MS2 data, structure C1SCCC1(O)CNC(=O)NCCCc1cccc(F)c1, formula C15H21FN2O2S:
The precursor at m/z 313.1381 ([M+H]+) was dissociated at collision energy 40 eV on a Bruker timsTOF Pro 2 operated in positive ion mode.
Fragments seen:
+++ [over 30%]:
99.027 [C5H7S+]
++ [5 to 30%]:
109.045 [C7H6F+],116.053 [C5H10NS+]
+ [up to 5%]:
134.063 [C5H12NOS+],65.039 [C5H5+]
CCS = 168.4
